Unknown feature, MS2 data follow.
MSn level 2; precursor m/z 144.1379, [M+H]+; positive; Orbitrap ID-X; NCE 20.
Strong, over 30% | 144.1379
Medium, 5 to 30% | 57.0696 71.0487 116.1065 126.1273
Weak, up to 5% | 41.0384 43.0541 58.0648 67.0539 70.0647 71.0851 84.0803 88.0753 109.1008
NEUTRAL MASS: 143.1310
PRECURSOR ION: C8H18NO+
FRAGMENTS: 126.1273 C8H16N+; 116.1065 C6H14NO+; 71.0487 C4H7O+; 57.0696 C4H9+
NEUTRAL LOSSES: H2O (water) to 126.1273, C2H4 (ethylene) to 116.1065
DIAGNOSTIC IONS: 57.0696 = butyl cation
FORMULA: C8H17NO
RDBE: 1
CLASS: Carboximidic acids
GROUPS: amide
SMILES: CCCC(CCC)C(N)=O
NAME: Valpromide
